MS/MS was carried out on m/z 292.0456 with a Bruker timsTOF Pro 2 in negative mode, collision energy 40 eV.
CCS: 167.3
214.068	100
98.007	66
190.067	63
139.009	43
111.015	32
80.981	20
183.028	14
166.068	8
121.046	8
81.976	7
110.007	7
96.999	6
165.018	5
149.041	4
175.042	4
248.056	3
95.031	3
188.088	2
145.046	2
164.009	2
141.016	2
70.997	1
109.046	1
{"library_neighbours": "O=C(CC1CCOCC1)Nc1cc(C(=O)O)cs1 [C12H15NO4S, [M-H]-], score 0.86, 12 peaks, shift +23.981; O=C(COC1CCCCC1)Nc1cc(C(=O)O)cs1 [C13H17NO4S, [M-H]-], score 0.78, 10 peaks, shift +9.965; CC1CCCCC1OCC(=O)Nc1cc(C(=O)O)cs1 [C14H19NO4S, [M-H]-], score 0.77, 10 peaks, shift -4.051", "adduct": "[M-H]-", "formula": "C14H12FNO3S", "fragments": "166.068 C9H9FNO-, 139.009 C6H5NOS-, 111.015 C5H5NS-, 98.007 C4H4NS-, 80.981 C4HS-", "smiles": "O=C(CCc1ccc(F)cc1)Nc1cc(C(=O)O)cs1"}
